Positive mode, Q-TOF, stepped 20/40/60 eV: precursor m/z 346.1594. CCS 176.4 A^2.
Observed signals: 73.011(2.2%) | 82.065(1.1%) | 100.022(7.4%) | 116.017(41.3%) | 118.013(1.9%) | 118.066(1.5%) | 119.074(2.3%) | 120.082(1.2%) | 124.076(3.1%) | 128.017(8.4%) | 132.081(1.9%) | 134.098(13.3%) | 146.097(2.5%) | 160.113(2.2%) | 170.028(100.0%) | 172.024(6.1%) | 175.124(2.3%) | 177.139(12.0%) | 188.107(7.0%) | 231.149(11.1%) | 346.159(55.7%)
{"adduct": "[M+H]+", "formula": "C18H23N3O2S", "smiles": "O=C(CCn1c(C)csc1=O)N1CCN(c2cccc(C)c2)CC1"}
